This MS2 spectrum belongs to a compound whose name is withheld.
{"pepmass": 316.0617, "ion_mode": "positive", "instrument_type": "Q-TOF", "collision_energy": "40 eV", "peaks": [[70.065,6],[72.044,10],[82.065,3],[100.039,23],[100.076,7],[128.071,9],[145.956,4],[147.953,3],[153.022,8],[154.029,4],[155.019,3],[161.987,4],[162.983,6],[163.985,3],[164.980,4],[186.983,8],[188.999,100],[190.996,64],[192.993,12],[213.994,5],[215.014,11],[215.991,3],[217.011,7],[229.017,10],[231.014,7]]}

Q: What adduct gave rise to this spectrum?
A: [M+H]+
Q: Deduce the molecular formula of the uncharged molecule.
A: C13H15Cl2N3O2
Q: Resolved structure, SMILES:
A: O=C1OCCC1N1CCN(c2ncc(Cl)cc2Cl)CC1
